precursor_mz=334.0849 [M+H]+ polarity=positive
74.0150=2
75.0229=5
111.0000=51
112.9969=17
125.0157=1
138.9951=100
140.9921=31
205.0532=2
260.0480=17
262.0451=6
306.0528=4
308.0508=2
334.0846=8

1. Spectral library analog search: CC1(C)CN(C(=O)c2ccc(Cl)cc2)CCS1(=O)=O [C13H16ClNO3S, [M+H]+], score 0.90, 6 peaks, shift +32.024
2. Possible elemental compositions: C17H16ClNO4 (+2.5 ppm), C15H12FN3O5 (+4.6 ppm), C13H14F3N3O2S (+5.2 ppm), C11H11N9O2S (+6.0 ppm); 79 CHNOPSFCl formulas within 10 ppm
3. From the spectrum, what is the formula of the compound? C17H16ClNO4
4. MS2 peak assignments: 306.0528 C15H13ClNO4+, 260.0480 C14H11ClNO2+, 138.9951 C7H4ClO+, 111.0000 C6H4Cl+, 75.0229 C6H3+
5. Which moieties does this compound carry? ester; amide; benzene ring; aryl chloride
6. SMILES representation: CCOC(=O)COc1cccc(NC(=O)c2cccc(Cl)c2)c1
7. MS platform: Bruker timsTOF Pro 2
8. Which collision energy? 20/40/60 eV combined
9. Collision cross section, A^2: 179.9
